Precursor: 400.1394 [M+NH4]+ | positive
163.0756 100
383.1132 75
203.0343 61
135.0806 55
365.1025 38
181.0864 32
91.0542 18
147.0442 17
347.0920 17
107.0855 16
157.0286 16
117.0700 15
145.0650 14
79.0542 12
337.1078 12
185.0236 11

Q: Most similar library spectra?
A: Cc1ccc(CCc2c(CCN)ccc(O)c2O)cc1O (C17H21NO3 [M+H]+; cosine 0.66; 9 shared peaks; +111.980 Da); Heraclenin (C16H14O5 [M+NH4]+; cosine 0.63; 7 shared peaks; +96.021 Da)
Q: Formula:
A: C21H18O7
Q: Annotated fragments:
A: 383.1132 C21H19O7+; 365.1025 C21H17O6+; 203.0343 C11H7O4+; 181.0864 C10H13O3+; 163.0756 C10H11O2+; 147.0442 C9H7O2+; 135.0806 C9H11O+; 91.0542 C7H7+
Q: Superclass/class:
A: Phenylpropanoids and polyketides > Coumarins and derivatives > Furanocoumarins
Q: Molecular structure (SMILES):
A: CC1=CC(CC2(C)OC2COc2c3occc3cc3ccc(=O)oc23)OC1=O
Q: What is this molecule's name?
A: 2',3'-Epoxyindicolactone
Q: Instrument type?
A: Orbitrap ID-X
Q: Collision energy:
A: merged NCE 15/20/60
